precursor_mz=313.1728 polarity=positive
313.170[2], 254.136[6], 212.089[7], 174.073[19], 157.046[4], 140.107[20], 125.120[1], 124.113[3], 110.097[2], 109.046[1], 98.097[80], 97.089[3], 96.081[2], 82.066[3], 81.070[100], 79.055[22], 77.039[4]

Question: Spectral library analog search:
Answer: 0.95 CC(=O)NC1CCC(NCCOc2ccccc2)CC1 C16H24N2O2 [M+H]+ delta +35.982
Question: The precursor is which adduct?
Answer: [M+H]+
Question: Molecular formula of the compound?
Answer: C16H22F2N2O2
Question: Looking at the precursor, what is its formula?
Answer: C16H23F2N2O2+
Question: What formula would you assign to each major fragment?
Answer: 254.136 C14H18F2NO+, 212.089 C11H12F2NO+, 174.073 C8H10F2NO+, 157.046 C8H7F2O+, 140.107 C8H14NO+, 98.097 C6H12N+, 81.070 C6H9+, 77.039 C6H5+
Question: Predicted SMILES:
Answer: CC(=O)NC1CCC(NCCOc2ccc(F)cc2F)CC1
Question: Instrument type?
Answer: Bruker timsTOF Pro 2
Question: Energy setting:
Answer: 40 eV
Question: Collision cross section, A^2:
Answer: 171.7
